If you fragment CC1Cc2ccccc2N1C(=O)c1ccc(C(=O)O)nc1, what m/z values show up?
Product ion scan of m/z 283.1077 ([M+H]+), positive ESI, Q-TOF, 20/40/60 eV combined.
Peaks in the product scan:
      m/z    height       Ion
=============================
  237.103      1.00 C15H13N2O+
  160.076      0.94 C10H10NO+
  132.080      0.44   C9H10N+
  142.063      0.43   C10H8N+
  265.097      0.38 C16H13N2O2+
  283.106      0.34 C16H15N2O3+
  115.054      0.27     C9H7+
  209.070      0.25 C13H9N2O+
CCS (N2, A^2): 167.8
